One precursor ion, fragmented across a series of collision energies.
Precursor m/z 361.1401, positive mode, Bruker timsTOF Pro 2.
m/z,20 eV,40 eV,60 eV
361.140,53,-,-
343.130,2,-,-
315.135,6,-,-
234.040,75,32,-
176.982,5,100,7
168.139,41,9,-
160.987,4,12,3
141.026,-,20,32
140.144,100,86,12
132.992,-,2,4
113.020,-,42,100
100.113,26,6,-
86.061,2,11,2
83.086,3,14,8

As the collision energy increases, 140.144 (C9H18N+) gives way to 113.020 (C6H3F2+) as the dominant ion.
Question: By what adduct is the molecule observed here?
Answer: [M+H]+
Question: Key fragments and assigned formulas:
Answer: 234.040 C9H10F2NO2S+, 176.982 C6H3F2O2S+, 168.139 C10H18NO+, 160.987 C6H3F2OS+, 140.144 C9H18N+, 113.020 C6H3F2+, 100.113 C6H14N+, 86.061 C4H8NO+
Question: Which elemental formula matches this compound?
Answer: C16H22F2N2O3S
Question: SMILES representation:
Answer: CC(C)(NS(=O)(=O)c1ccc(F)c(F)c1)C(=O)NCC1CCCC1
